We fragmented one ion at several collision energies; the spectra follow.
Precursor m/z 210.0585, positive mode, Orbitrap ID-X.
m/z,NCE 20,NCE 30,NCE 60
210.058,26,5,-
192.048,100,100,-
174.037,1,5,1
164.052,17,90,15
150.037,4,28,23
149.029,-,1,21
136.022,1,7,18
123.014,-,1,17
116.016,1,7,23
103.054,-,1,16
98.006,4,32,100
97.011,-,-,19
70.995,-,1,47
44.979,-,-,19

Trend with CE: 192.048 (C10H10NOS+) dominant early, 98.006 (C4H4NS+) dominant late.
adduct	[M+H]+
fragments	192.048 C10H10NOS+, 164.052 C9H10NS+, 150.037 C8H8NS+, 149.029 C8H7NS+, 136.022 C7H6NS+, 123.014 C6H5NS+, 98.006 C4H4NS+
formula	C10H11NO2S
smiles	O=C(O)C1C2CCC1(c1cscn1)C2
